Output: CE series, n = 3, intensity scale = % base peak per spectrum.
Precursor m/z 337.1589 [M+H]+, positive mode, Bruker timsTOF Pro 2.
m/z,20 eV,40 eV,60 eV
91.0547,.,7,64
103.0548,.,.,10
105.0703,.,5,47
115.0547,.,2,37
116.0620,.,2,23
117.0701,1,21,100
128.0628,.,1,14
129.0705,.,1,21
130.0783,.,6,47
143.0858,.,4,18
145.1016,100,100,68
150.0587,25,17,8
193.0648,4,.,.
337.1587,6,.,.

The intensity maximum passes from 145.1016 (C11H13+) at low energy to 117.0701 (C9H9+) at high energy.
formula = C17H24N2O3S
smiles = C1(NC(=O)N2CCS(=O)(=O)CC2C)CCCCc2ccccc21
